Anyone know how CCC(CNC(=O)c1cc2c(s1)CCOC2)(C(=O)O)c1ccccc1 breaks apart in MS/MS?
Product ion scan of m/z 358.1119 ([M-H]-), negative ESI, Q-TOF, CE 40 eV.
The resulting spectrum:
* 109.011: 0.402
* 139.023: 0.630
* 182.028: 1.000
